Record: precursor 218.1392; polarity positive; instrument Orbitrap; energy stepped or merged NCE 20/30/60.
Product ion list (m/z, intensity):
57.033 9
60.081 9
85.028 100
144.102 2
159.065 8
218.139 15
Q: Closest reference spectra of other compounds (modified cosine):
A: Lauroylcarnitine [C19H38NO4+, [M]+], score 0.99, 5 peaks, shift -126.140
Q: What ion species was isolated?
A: [M]+
Q: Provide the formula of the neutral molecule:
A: C10H20NO4+
Q: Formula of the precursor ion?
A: C10H20NO4+
Q: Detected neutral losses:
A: C3H9N (trimethylamine) to 159.065
Q: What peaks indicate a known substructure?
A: 85.028 = acylcarnitine marker; 60.081 = protonated trimethylamine
Q: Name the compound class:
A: Fatty Acyls / Fatty acid esters
Q: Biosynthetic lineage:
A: Fatty acids > Fatty esters
Q: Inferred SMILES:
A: CCC(=O)OC(CC(=O)O)C[N+](C)(C)C
Q: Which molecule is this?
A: Propionyl-L-Carnitine
